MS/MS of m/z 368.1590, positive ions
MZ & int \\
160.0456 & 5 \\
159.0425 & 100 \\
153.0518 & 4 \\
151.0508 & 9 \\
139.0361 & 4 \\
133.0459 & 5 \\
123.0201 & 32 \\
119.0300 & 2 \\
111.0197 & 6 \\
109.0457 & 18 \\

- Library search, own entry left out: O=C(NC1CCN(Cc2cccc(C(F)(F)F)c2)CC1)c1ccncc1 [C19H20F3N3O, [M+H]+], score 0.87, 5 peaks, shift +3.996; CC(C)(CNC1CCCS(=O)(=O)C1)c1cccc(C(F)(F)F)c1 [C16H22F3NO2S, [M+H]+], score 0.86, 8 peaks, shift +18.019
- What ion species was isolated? [M+H]+
- Candidate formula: C18H20F3N3O2
- Structure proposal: c1(C(=O)NC(c2cccc(C(F)(F)F)c2)C(C)C)cnn2c1OCCC2
- Instrument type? Bruker timsTOF Pro 2
- Energy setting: 60 eV
- Collision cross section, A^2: 185.8
